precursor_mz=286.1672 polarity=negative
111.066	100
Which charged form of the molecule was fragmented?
[M-H]-
Formula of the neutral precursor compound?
C15H21N5O
Exercise: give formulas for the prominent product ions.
111.066 C4H7N4-
Degrees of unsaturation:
8
What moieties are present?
urea, benzene ring
Canonical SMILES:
Cc1cccc(C(C)NC(=O)N(C)Cc2nnc[nH]2)c1C
Identified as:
1-[1-(2,3-dimethylphenyl)ethyl]-3-methyl-3-[(4H-1,2,4-triazol-3-yl)methyl]urea
Instrument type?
Bruker timsTOF Pro 2
Which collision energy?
20 eV
CCS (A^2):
191.4
